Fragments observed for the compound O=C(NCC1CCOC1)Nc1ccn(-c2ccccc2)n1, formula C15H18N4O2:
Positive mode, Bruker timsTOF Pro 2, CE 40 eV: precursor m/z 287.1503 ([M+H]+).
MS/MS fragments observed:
>30%: 160.088; 186.067 | 5-30%: 116.050; 118.066; 119.062; 133.077; 143.061 | <5%: 77.039; 85.066; 91.055; 102.092; 104.050; 106.066; 131.061; 132.069; 145.040; 158.072; 168.056
